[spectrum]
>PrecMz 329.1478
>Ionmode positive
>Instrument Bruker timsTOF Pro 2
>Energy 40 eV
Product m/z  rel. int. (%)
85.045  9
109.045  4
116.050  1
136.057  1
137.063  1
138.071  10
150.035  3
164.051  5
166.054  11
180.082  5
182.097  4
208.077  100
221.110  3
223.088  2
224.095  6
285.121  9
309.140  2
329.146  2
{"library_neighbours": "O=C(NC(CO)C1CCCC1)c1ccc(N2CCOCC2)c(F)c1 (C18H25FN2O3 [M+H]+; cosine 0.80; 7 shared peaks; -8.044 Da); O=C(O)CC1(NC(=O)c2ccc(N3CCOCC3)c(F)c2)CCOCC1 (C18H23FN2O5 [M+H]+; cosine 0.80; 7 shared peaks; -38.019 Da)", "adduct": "[M+H]+", "formula": "C16H19F3N2O2", "precursor_ion": "C16H20F3N2O2+", "smiles": "O=C(NCC1CC(F)(F)C1)c1ccc(N2CCOCC2)c(F)c1"}
